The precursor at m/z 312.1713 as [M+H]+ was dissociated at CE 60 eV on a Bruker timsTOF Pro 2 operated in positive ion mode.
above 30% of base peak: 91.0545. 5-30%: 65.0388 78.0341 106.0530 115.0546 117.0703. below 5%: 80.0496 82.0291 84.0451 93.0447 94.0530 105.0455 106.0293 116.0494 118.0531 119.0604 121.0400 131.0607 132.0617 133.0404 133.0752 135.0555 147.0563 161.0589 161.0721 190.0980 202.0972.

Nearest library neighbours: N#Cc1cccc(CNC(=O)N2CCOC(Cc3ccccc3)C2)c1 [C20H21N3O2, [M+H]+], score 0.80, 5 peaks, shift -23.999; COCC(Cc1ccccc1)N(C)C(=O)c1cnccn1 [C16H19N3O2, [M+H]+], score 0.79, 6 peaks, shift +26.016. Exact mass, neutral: 311.1634. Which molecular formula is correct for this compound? C18H21N3O2. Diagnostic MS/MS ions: 91.0545 = benzyl/tropylium. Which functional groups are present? amide, alcohol, benzene ring, pyridine. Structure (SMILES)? n1cc(C(=O)NCC=C)ccc1NCC(O)Cc1ccccc1.
